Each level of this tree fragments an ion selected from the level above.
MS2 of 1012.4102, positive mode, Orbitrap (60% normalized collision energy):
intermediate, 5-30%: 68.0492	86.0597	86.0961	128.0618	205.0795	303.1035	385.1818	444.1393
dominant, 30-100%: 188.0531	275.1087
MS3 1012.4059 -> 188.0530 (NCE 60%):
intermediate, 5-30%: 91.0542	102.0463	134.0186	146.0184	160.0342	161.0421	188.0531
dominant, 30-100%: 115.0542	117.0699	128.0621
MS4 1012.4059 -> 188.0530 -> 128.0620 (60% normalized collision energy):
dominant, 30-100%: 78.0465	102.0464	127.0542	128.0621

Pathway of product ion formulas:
C50H63ClN11O6S2+ -(C39H53ClN10O6S)-> C11H10NS+
Ion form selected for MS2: [M+H]+
Neutral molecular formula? C50H62ClN11O6S2
Deduced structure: Cc1nc(Nc2ncc(C(=O)Nc3c(C)cccc3Cl)s2)cc(N2CCN(C(=O)CCCCCCC(=O)NC(C(=O)N3CC(O)CC3C(=O)NCc3ccc(-c4scnc4C)cc3)C(C)(C)C)CC2)n1
